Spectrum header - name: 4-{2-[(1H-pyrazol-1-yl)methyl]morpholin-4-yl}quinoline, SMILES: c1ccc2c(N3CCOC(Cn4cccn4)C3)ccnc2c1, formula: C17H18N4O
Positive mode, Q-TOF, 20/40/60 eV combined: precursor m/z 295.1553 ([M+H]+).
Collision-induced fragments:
80.050 9
81.046 6
107.061 74
125.071 2
129.057 9
130.065 3
143.073 11
145.077 8
156.070 10
157.076 13
169.076 5
170.084 3
171.092 22
189.103 36
295.156 100
